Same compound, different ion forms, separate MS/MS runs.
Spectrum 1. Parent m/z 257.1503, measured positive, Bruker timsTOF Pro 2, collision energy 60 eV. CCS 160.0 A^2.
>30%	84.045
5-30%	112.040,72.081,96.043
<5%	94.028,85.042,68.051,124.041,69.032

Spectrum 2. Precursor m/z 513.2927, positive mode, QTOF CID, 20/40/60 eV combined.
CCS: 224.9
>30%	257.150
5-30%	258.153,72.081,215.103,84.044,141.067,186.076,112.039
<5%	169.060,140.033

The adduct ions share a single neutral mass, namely 256.1430 from 257.1503 as [M+H]+, 256.1427 from 513.2927 as [2M+H]+.
Which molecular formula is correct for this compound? C12H20N2O4. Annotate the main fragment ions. from the [2M+H]+ precursor, 257.150 C12H21N2O4+; 215.103 C9H15N2O4+; 141.067 C6H9N2O2+; 84.044 C4H6NO+; 72.081 C4H10N+. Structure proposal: CCOC(=O)CNC(=O)C1CC(=O)N(C(C)C)C1.
